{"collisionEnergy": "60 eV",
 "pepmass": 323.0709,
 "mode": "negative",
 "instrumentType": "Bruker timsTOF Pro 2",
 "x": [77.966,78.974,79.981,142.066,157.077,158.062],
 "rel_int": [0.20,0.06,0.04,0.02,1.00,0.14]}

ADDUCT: [M-H]-
FORMULA: C14H16N2O5S
SMILES: Cc1cnc2c(S(=O)(=O)NCC(C)(O)C(=O)O)cccc2c1
NAME: 2-hydroxy-2-methyl-3-(3-methylquinoline-8-sulfonamido)propanoic acid
